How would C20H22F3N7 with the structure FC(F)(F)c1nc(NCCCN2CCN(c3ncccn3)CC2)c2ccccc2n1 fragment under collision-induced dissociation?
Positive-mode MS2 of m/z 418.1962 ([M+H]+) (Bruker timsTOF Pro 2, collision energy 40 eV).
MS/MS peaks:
x <- c(122.072, 148.087, 150.103, 177.114, 199.048, 205.145, 206.053, 226.059, 254.091)
RelativeIntensity <- c(13, 6, 4, 4, 3, 5, 3, 35, 100)
ion <- c("C6H8N3+", "C8H10N3+", "C8H12N3+", "C9H13N4+", "C9H6F3N2+", "C11H17N4+", "C10H6F2N3+", "C10H7F3N3+", "C12H11F3N3+")
Ion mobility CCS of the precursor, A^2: 191.9
